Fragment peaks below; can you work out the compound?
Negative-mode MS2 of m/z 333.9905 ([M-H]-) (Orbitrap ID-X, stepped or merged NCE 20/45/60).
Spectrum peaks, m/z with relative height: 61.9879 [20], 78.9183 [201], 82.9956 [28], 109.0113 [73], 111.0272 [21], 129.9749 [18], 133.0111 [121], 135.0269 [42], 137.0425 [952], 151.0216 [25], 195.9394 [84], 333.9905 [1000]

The [M-H]- assignment implies a neutral mass of 333.9905 + 1.0073 = 334.9978 Da.
Elemental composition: C15H14BrNOS, -0.5 ppm, RDBE 9.
Diagnostic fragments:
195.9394 C7H3BrNO-, loss of C8H10S
137.0425 C8H9S-, loss of C7H4BrNO
135.0269 C8H7S-, loss of C7H6BrNO
133.0111 C8H5S-, loss of C7H8BrNO
109.0113 C6H5S-, loss of C9H8BrNO
78.9183 Br-, loss of C15H13NOS; bromide
Interpreted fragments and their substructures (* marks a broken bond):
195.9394 *C(=O)Nc1ccc(Br)cc1
137.0425 *c1cc2c(s1)CCCC2
135.0269 *c1cc2c(s1)CCCC2
Identified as O=C(Nc1ccc(Br)cc1)c1cc2c(s1)CCCC2 (molecular formula C15H14BrNOS).
